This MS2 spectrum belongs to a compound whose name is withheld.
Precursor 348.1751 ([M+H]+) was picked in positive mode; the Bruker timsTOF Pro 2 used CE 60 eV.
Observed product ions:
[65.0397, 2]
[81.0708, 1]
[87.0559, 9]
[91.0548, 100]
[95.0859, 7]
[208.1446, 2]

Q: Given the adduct [M+H]+, what is the neutral mass? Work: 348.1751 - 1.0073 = 347.1678 Da.
Within 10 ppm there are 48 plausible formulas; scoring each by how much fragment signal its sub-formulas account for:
C11H25N9S2 +1.1 ppm, 100%
C16H19F2N7 +2.4 ppm, 100%
C18H25N3O2S +3.1 ppm, 100%
Explained-intensity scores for C18H25N3O2S and C11H25N9S2 are indistinguishable; the molecular formula is C18H25N3O2S (+3.1 ppm, RDBE 8).
Formulas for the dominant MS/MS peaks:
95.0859 C7H11+, loss of C11H15N3O2S
91.0548 C7H7+, loss of C11H19N3O2S; benzyl/tropylium
87.0559 C3H7N2O+, loss of C15H19NOS
Formula C18H25N3O2S - structure N#CC1CCC(CNC(=O)NCCS(=O)Cc2ccccc2)CC1.
